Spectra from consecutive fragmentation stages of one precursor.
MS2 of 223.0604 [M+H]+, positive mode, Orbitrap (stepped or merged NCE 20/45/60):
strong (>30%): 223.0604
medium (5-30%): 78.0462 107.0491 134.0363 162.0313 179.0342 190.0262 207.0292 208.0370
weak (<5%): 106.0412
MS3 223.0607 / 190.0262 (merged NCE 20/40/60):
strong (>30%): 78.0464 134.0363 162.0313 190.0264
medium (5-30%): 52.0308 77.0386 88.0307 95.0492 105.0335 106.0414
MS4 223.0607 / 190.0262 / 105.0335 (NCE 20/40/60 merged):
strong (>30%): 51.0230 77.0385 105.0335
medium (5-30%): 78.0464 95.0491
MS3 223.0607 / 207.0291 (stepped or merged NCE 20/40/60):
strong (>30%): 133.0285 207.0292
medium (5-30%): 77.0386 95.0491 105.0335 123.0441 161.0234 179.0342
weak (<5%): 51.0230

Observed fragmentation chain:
C11H11O5+, minus CH5O gives C10H6O4+
C11H11O5+, minus CH4 gives C10H7O5+
So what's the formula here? C11H10O5
Report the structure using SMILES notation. COc1cc2ccc(=O)oc2c(O)c1OC
Compound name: Fraxidin
Organism(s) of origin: Saposhnikovia divaricata, Salsola laricifolia, Fraxinus ornus, Eurycoma longifolia and others
